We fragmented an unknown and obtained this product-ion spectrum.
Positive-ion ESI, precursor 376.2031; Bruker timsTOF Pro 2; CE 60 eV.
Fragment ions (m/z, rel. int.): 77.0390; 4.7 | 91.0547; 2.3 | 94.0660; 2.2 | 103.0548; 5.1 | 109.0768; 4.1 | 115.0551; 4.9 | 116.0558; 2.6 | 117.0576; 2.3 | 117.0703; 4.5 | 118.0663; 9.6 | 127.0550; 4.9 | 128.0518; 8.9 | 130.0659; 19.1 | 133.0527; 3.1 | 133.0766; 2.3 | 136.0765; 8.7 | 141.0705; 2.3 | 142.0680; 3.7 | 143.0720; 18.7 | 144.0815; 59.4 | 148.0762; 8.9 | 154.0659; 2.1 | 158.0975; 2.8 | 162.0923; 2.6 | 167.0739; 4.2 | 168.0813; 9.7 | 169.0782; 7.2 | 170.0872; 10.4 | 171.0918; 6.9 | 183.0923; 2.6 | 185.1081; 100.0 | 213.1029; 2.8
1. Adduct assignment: [M+H]+
2. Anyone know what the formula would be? C23H25N3O2
3. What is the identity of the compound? 2-(3,5-dimethyl-1-phenyl-1H-pyrazol-4-yl)-1-(6-methoxy-1,2,3,4-tetrahydroquinolin-1-yl)ethan-1-one
4. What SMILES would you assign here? COc1ccc2c(c1)CCCN2C(=O)Cc1c(C)nn(-c2ccccc2)c1C
